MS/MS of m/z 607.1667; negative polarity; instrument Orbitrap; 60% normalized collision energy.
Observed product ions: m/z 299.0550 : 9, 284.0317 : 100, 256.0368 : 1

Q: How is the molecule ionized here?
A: [M-H]-
Q: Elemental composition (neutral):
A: C28H32O15
Q: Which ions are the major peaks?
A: 299.0550 C16H11O6-, 284.0317 C15H8O6-
Q: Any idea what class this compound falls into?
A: Flavonoids / Flavonoid glycosides
Q: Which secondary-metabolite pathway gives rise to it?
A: Shikimates and Phenylpropanoids; Flavonoids; Flavones
Q: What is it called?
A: diosmin
Q: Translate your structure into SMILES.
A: COc1ccc(-c2cc(=O)c3c(O)cc(OC4OC(COC5OC(C)C(O)C(O)C5O)C(O)C(O)C4O)cc3o2)cc1O
Q: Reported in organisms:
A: Citrus reticulata, Citrus deliciosa, Pratia nummularia, Mentha x piperita, among others
